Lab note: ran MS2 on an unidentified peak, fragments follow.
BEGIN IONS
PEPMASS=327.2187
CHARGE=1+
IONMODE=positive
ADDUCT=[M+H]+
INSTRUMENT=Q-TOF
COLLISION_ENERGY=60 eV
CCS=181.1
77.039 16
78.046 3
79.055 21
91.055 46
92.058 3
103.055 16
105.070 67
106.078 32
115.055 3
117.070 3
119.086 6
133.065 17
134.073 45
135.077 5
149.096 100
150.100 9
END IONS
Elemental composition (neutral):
C19H26N4O
Candidate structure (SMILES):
COc1c(C)cc(CNC2CCCN(c3cccnn3)C2)cc1C
